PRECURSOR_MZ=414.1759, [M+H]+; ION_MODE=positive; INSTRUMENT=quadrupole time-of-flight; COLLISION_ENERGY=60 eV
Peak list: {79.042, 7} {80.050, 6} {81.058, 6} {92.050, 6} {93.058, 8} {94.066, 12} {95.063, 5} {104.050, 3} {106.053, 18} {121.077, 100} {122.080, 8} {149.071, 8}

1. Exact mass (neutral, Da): 413.1675
2. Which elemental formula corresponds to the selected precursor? C18H23F3N5O3+
3. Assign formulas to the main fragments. 149.071 C8H9N2O+; 121.077 C7H9N2+; 94.066 C6H8N+; 92.050 C6H6N+; 80.050 C5H6N+
4. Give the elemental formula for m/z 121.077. C7H9N2+
5. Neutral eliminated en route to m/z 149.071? C10H14F3N3O2
6. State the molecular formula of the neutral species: C18H22F3N5O3
7. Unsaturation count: 9
8. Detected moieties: amide, methoxy, aniline nitrogen, pyridine, piperidine, trifluoromethyl
9. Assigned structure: COC1(c2nc(CC(F)(F)F)no2)CCN(C(=O)c2ccc(N(C)C)cn2)CC1
